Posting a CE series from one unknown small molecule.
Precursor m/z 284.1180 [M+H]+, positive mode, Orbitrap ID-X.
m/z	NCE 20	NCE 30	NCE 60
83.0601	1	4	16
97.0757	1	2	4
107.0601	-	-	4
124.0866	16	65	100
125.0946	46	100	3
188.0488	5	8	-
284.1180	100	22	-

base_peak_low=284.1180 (C11H18N5O2S+); base_peak_high=124.0866 (C6H10N3+)
Annotated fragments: 125.0946 C6H11N3+, 124.0866 C6H10N3+, 83.0601 C4H7N2+
Neutral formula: C11H17N5O2S
Inferred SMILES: CCn1cc(S(=O)(=O)Nc2c(C)c(C)nn2C)cn1
